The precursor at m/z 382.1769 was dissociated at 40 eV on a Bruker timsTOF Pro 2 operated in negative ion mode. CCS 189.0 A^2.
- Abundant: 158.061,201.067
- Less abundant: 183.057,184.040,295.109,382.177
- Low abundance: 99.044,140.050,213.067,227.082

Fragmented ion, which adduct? [M-H]-
Determine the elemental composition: C21H25N3O4
Annotated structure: Cc1c(C(=O)N2CCCC(C(=O)N3CCOCC3)C2)c(O)nc2ccccc12
